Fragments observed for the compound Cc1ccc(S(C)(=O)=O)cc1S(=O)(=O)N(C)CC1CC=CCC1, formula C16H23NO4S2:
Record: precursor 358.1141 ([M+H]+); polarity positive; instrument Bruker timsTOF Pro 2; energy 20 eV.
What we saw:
- MINOR (up to 5%): 82.066 [C5H8N+]
- INTERMEDIATE (5 to 30%): 232.994 [C8H9O4S2+], 264.036 [C9H14NO4S2+], 125.120 [C8H15N+], 169.032 [C8H9O2S+], 358.115 [C16H24NO4S2+], 124.113 [C8H14N+], 197.039
- DOMINANT (over 30%): 276.036 [C10H14NO4S2+], 95.086 [C7H11+]
